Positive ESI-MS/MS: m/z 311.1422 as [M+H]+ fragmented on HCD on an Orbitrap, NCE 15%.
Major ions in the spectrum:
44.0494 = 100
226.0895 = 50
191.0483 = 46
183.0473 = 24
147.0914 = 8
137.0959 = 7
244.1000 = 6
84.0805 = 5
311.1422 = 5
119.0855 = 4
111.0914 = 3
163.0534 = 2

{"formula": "C15H22N2O3S", "smiles": "Cc1cc(C)c(S(=O)(=O)N(C)CC(=O)NC2CC2)c(C)c1"}
